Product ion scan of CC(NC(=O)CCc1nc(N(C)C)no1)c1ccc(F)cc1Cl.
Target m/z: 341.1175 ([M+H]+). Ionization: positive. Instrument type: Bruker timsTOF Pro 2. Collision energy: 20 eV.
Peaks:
DOMINANT (30-100%)	157.022 168.077 185.104
INTERMEDIATE (5-30%)	100.040 256.054 341.119
MINOR (0-5%)	86.072
Ion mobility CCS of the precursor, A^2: 178.6
